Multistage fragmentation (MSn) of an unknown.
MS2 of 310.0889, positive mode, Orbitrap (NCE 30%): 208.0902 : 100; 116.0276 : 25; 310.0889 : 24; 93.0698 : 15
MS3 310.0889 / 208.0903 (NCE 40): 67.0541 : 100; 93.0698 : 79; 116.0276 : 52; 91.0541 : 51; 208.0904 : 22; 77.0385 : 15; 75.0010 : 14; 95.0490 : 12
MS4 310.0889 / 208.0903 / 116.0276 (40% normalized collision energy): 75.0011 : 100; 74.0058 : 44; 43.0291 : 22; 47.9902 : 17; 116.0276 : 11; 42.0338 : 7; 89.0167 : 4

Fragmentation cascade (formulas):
C13H17ClN5S+, minus C3H3ClN2 gives C10H14N3S+, minus C7H8 gives C3H6N3S+
ADDUCT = [M+H]+
FORMULA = C13H16ClN5S
SMILES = Cc1nsc(N2C3CCC2CC(n2cc(Cl)cn2)C3)n1
